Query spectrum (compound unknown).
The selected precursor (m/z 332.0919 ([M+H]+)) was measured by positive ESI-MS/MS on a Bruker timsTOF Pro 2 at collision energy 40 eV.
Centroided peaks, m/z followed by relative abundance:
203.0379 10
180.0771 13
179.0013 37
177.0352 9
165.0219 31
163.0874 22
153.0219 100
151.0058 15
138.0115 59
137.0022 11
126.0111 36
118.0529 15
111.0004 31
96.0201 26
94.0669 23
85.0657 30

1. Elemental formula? C15H14ClN5O2
2. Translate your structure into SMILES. CC1(Cn2cc(-c3nc(-c4ccccc4Cl)no3)nn2)COC1
